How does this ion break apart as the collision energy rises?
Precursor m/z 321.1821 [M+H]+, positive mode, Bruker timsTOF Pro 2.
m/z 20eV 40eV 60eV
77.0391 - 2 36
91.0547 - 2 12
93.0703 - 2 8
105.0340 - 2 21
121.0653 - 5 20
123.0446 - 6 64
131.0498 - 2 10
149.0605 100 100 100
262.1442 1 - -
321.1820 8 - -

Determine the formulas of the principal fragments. 149.0605 C9H9O2+, 123.0446 C7H7O2+, 121.0653 C8H9O+, 105.0340 C7H5O+, 91.0547 C7H7+, 77.0391 C6H5+
Which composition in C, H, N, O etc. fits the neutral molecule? C17H24N2O4
Which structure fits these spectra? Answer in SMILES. CNC(=O)C1(COC)CCCN1Cc1ccc2c(c1)OCCO2
